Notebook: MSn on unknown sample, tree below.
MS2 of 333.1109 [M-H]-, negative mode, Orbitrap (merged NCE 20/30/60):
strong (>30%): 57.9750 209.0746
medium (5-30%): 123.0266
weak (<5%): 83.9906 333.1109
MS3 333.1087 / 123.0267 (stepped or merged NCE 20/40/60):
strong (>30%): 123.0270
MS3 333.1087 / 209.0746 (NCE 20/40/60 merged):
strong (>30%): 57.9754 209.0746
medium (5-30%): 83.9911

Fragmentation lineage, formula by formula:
C17H21N2OS2-, minus C10H14N2OS gives C7H7S-
C17H21N2OS2-, minus C7H8S gives C10H13N2OS-
Q: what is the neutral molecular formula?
C17H22N2OS2
Best-matching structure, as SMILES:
c1ccccc1CSCC1NC(=S)N(C2CCCCC2)C1=O
